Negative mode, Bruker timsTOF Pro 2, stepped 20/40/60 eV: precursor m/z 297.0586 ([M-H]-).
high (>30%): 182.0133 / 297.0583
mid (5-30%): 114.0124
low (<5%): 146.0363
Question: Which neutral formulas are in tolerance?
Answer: C12H15ClN4OS (+1.2 ppm), C14H12F2O5 (+2.0 ppm), C14H15FO4S (-5.5 ppm), C8H15ClN4O6 (-7.2 ppm), C9H15FN2O6S (+8.0 ppm); 56 CHNOPSFCl formulas within 10 ppm
Question: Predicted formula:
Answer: C12H15ClN4OS
Question: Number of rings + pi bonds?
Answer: 7
Question: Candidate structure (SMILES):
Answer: c1(CC(C)C)nnc(NC(=O)c2cc(Cl)cn2C)s1
